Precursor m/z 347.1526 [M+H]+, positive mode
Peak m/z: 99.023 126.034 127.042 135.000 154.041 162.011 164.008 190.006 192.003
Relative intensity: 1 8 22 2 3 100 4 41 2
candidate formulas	C19H23ClN2O2 (+1.5 ppm), C12H20ClFN8O (+6.0 ppm), C13H28Cl2N2O4 (+7.8 ppm), C15H19ClN8 (+9.3 ppm); 69 CHNOPSFCl formulas within 10 ppm
formula	C19H23ClN2O2
groups	amide, benzene ring, pyridine, aryl chloride
smiles	CCCOC1CCCN(C(=O)c2cc(Cl)cc3cccnc23)CC1
instrument	Bruker timsTOF Pro 2
collision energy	60 eV
ccs	178.7
